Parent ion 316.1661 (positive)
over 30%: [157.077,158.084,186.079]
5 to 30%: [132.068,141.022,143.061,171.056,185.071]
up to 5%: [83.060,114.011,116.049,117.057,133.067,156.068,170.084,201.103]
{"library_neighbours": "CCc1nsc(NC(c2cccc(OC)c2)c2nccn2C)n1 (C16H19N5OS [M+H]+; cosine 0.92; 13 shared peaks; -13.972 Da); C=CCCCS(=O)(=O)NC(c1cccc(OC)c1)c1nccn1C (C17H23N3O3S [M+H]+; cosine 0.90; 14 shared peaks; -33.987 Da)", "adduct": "[M+H]+", "neutral_mass": "315.1583", "candidate_formulas": "C17H21N3O3 (+1.7 ppm), C16H26ClNO3 (-4.1 ppm), C15H18FN7 (-6.2 ppm), C13H27ClFNO4 (-7.7 ppm), C11H26ClN3O5 (+8.6 ppm); 34 CHNOPSFCl formulas within 10 ppm", "formula": "C17H21N3O3", "rdbe": "9", "groups": "amide, methoxy, benzene ring, imidazole", "smiles": "COc1cccc(C(NC(=O)C2CCCO2)c2nccn2C)c1", "instrument": "Bruker timsTOF Pro 2", "collision_energy": "60 eV", "ccs": "174.4"}
